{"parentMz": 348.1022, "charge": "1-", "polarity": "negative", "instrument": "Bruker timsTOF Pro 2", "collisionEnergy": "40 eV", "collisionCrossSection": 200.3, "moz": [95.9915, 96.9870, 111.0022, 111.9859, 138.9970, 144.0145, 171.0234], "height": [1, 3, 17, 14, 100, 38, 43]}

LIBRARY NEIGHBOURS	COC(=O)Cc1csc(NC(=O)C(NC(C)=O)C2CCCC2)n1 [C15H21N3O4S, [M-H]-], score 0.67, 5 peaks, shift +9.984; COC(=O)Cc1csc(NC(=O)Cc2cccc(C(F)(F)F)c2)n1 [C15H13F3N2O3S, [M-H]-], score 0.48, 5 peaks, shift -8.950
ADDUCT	[M-H]-
FORMULA	C16H19N3O4S
FRAGMENTS	171.0234 C6H7N2O2S-, 138.9970 C5H3N2OS-, 111.0022 C4H3N2S-
GROUPS	ester, methoxy, urea, benzene ring, thiazole
SMILES	N(C(=O)NCCc1ccc(OC)cc1)c1nc(CC(=O)OC)cs1
